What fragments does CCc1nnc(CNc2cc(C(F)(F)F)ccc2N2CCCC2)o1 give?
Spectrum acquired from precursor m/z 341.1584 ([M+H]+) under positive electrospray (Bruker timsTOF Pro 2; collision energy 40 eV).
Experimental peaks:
243.1110 100 C12H14F3N2+
200.0567 20 C9H7F3N2+
187.0488 20 C8H6F3N2+
201.0639 14 C9H8F3N2+
227.0801 11 C11H10F3N2+
228.0875 8 C11H11F3N2+
214.0734 6
99.0562 5 C4H7N2O+
230.1034 4 C11H13F3N2+
215.0830 3
241.0956 3 C12H12F3N2+
199.0492 2 C9H6F3N2+
Ion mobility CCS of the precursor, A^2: 175.8
